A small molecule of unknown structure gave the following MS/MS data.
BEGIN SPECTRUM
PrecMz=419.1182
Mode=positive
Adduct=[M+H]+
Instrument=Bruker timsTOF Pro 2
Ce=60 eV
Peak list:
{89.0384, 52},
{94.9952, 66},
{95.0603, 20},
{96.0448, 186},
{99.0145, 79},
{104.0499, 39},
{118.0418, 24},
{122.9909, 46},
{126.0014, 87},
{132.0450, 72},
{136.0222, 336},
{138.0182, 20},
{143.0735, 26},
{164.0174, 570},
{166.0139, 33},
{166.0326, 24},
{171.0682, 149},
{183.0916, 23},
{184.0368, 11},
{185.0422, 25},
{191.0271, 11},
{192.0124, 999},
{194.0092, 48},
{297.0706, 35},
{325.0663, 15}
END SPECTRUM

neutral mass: 418.1100
precursor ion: C22H19N4O3S+
fragments: 192.0124 C9H6NO2S+, 164.0174 C8H6NOS+, 136.0222 C7H6NS+, 99.0145 C4H5NS+, 96.0448 C5H6NO+
formula: C22H18N4O3S
rdbe: 16
groups: amide, benzene ring, pyridine, furan, thiazole
smiles: s1cc(-c2cc(C(=O)NCc3ccc(C(=O)Nc4ccncc4)cc3)co2)nc1C
name: 5-(2-methyl-1,3-thiazol-4-yl)-N-({4-[(pyridin-4-yl)carbamoyl]phenyl}methyl)furan-3-carboxamide
